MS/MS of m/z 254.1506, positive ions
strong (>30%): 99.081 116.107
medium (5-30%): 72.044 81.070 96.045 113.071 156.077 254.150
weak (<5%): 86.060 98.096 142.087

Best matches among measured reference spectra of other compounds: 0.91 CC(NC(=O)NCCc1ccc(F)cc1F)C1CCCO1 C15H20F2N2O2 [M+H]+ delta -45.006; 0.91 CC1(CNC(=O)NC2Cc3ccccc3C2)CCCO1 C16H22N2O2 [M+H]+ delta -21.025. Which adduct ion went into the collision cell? [M+H]+. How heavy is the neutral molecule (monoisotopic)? 253.1426. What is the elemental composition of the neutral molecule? C12H19N3O3. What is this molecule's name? 3-(3,5-dimethyl-1,2-oxazol-4-yl)-1-[1-(oxolan-2-yl)ethyl]urea. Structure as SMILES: Cc1noc(C)c1NC(=O)NC(C)C1CCCO1. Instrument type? Bruker timsTOF Pro 2. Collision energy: 20 eV. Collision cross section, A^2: 155.0.
